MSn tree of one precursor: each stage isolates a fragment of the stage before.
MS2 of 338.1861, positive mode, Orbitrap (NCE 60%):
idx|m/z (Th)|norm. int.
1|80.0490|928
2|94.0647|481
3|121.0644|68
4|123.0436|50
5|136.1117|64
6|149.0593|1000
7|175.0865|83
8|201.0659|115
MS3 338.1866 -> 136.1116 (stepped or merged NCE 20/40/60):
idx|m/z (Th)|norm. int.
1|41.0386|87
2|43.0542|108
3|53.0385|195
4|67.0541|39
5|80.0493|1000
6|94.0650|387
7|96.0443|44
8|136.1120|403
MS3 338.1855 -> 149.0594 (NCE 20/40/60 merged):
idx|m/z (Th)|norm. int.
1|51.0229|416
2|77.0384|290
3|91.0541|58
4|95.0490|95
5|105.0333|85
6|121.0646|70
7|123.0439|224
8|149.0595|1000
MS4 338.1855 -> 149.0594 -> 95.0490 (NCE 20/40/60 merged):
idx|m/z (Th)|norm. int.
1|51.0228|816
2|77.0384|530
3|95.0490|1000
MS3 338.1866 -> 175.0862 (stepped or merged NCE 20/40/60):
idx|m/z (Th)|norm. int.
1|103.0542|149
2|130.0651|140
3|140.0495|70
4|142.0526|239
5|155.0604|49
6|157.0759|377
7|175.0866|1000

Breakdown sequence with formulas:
C20H24N3O2+ -(C11H10N2O2)-> C9H14N+
C20H24N3O2+ -(C10H13NO)-> C10H11N2O+
Q: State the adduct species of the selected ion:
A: [M+H]+
Q: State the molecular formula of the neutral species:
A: C20H23N3O2
Q: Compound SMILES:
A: Cc1cc(=O)[nH]c2cc(NC(=O)C(CC(C)C)n3cccc3)ccc12
